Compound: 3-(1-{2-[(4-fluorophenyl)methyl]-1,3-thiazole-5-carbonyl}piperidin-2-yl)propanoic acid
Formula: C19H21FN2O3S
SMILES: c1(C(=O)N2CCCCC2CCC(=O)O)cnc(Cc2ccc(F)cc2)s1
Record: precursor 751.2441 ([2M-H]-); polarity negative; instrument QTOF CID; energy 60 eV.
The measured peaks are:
138.0922   3
156.1029   9
182.0824   8
192.0289   100
Collision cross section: 262.4
